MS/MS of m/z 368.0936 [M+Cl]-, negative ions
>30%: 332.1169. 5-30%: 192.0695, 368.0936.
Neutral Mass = 333.1244
Candidate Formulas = C17H20ClN3O2 (-0.6 ppm), C14H23NO6S (-1.2 ppm), C13H18F3N5S (+2.1 ppm), C10H17ClFN9O (+4.0 ppm); 25 CHNOPSFCl formulas within 5 ppm
Formula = C17H20ClN3O2
Fragments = 332.1169 C17H19ClN3O2-
Smiles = C1CCCCC1(NC(=O)Cn1ccc2ccc(Cl)cc21)C(N)=O
Name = 1-[2-(6-chloro-1H-indol-1-yl)acetamido]cyclohexane-1-carboxamide
Instrument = Orbitrap ID-X
Collision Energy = NCE 20%
